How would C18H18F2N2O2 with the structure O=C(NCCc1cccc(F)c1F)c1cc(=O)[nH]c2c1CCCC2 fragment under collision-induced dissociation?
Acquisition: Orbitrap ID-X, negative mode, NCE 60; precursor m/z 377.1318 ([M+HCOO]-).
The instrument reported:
Mass  Height
41.9982  13
44.9978  57
120.0455  25
120.0818  3
127.0364  43
146.0612  3
148.0769  100
191.0829  8
203.0830  3
291.1154  3
